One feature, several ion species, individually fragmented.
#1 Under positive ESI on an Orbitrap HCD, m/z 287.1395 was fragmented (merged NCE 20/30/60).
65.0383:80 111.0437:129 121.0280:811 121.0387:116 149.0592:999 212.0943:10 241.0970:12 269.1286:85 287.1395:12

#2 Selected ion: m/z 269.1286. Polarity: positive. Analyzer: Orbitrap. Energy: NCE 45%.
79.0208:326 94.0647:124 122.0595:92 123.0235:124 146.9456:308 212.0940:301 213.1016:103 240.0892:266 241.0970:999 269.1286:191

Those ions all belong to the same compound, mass 286.1322 from 287.1395 as [M+H]+, 286.1319 from 269.1286 as [M+H-H2O]+.
1. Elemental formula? C16H18N2O3
2. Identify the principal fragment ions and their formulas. from the [M+H]+ precursor, 269.1286 C16H17N2O2+; 149.0592 C9H9O2+; 121.0387 C6H5N2O+; 121.0280 C7H5O2+; 65.0383 C5H5+
3. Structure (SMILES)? CCOc1ccc(C(=O)Nc2c(C)ccn(C)c2=O)cc1
